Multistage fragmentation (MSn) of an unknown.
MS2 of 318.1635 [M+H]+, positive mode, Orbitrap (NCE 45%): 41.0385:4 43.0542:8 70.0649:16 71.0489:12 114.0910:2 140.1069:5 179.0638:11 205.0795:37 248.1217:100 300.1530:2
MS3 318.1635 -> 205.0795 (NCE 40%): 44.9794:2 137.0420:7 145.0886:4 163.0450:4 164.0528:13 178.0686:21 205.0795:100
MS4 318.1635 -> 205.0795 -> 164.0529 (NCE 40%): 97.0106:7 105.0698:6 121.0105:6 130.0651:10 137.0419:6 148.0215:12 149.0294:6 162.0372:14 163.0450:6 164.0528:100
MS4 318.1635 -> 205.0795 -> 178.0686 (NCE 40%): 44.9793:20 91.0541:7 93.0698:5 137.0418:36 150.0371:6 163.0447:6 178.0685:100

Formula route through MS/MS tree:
C17H24N3OS+ -(C6H11NO)-> C11H13N2S+ -(C2H3N)-> C9H10NS+
C17H24N3OS+ -(C6H11NO)-> C11H13N2S+ -(CHN)-> C10H12NS+
FORMULA: C17H23N3OS
SMILES: CCCC(=O)N1CCN(c2nc3cc(C)cc(C)c3s2)CC1
